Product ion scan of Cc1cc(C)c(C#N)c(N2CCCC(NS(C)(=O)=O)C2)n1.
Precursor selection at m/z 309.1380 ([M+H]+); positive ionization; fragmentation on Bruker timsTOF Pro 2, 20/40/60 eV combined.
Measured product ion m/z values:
77.039 6
104.050 12 C7H6N+
131.061 23 C8H7N2+
133.077 6 C8H9N2+
148.088 6 C8H10N3+
160.088 44 C9H10N3+
171.082 6
172.088 11 C10H10N3+
185.097 6
186.103 54 C11H12N3+
214.134 80 C13H16N3+
309.139 100 C14H21N4O2S+
